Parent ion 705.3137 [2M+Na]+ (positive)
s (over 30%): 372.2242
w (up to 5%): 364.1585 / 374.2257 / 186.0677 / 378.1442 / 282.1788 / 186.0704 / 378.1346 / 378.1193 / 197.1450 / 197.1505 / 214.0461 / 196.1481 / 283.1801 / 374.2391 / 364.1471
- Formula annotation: C20H23NO4
- Determine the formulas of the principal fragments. 186.0677 C12H10O2+
- Determine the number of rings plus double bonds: 10
- Proper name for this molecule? N-[2-(2,3-dihydro-1H-inden-5-yloxy)ethyl]-2-(4-methoxyphenoxy)acetamide
- Give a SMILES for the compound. COc1ccc(OCC(=O)NCCOc2ccc3c(c2)CCC3)cc1
- Instrument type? Bruker timsTOF Pro 2
- CE: 60 eV
- CCS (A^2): 268.0
